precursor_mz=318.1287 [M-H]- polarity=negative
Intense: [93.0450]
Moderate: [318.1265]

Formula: C16H21N3O2S
Smiles: CC(C)(C)c1ccc(S(=O)(=O)N2CCc3nc[nH]c3C2)cc1
Instrument: Orbitrap ID-X
Collision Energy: NCE 20
